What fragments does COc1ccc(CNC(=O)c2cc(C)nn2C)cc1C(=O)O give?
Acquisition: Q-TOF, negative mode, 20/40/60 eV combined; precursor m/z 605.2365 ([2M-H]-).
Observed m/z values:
(302.115, 1000) = C15H16N3O4-,(258.125, 154) = C14H16N3O2-,(228.114, 229) = C13H14N3O-,(138.067, 259) = C6H8N3O-,(119.051, 79) = C8H7O-
Ion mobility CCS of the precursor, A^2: 235.8
